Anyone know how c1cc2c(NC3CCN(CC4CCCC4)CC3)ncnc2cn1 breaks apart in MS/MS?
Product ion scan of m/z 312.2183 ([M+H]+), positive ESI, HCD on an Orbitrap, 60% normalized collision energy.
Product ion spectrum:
42.0337 5
44.0493 10
55.0540 90
56.0493 19
67.0539 15
70.0648 20
81.0696 8
83.0852 27
84.0804 29
86.0961 4
98.0961 100
147.0663 5
159.0662 5
166.1589 28
185.0820 12
213.1134 10
